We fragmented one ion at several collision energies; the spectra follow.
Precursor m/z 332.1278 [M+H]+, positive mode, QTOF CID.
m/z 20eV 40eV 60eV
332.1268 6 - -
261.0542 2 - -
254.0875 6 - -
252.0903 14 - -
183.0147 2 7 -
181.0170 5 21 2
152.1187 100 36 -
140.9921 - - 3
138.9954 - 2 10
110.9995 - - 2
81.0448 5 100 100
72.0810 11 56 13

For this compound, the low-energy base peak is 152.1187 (C8H14N3+) and the high-energy base peak is 81.0448 (C4H5N2+).
Fragments	252.0903 C12H15ClN3O+; 181.0170 C8H6ClN2O+; 152.1187 C8H14N3+; 81.0448 C4H5N2+; 72.0810 C4H10N+
Formula	C16H18ClN5O
Name	{[5-(2-chlorophenyl)-1,3,4-oxadiazol-2-yl]methyl}[(1H-imidazol-4-yl)methyl](propan-2-yl)amine
Smiles	C(c1c[nH]cn1)N(Cc1nnc(-c2ccccc2Cl)o1)C(C)C
